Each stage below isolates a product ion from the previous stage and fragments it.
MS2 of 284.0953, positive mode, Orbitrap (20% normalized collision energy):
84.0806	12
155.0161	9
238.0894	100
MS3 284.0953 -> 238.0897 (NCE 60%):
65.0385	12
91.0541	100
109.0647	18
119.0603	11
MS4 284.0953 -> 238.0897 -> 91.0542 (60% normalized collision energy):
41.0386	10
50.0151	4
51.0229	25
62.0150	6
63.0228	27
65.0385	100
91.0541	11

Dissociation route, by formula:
C13H18NO4S+ -(CH2O2)-> C12H16NO2S+ -(C5H9NO2S)-> C7H7+
Adduct: [M+H]+
Formula: C13H17NO4S
Smiles: Cc1ccc(S(=O)(=O)N2CCCCC2C(=O)O)cc1
